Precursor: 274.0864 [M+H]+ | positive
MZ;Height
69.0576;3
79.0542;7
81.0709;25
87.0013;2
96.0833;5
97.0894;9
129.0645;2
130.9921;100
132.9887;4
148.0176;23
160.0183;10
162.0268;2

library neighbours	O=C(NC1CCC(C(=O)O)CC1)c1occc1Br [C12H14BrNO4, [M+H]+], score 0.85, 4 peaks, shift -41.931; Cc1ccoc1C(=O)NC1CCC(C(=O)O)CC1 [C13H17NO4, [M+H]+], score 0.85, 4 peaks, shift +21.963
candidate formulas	C10H13ClFN5O (-0.5 ppm), C10H15N3O4S (+2.9 ppm), C8H20NO5PS (-3.1 ppm), C11H16NO5P (+9.2 ppm); 36 CHNOPSFCl formulas within 10 ppm
formula	C10H15N3O4S
precursor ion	C10H16N3O4S+
fragments	160.0183 C4H6N3O2S+; 148.0176 C3H6N3O2S+; 130.9921 C3H3N2O2S+; 97.0894 C6H11N+; 81.0709 C6H9+; 79.0542 C6H7+; 69.0576 C4H7N+
smiles	O=C(O)C1(CNS(=O)(=O)c2c[nH]cn2)CCCC1
instrument	Bruker timsTOF Pro 2
collision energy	40 eV
ccs	159.8
